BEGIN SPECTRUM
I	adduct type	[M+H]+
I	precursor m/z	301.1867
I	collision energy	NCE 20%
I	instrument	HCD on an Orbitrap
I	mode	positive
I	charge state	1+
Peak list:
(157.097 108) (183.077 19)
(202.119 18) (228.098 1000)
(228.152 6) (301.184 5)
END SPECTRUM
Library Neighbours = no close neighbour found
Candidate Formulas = C11H26F2N4OS (-0.4 ppm), C13H24N4O4 (-1.1 ppm), C14H25FN4S (+3.4 ppm), C13H27ClF2N2O (+4.8 ppm), C10H25FN4O5 (-4.9 ppm); 6 CHNOPSFCl formulas within 5 ppm
Formula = C13H24N4O4
Smiles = C(C)CCNC(=O)NC(=O)CN1CCCC(O)(C(N)=O)C1
Name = 1-{2-[(butylcarbamoyl)amino]-2-oxoethyl}-3-hydroxypiperidine-3-carboxamide
